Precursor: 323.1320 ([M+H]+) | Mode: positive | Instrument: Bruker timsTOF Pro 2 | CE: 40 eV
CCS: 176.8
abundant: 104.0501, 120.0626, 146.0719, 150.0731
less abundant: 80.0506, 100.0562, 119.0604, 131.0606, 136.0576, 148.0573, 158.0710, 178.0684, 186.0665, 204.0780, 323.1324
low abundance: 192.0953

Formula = C15H16F2N4O2
Smiles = O=C(Cn1cnc(-c2ccccc2)n1)N1CC(F)(F)CC1CO
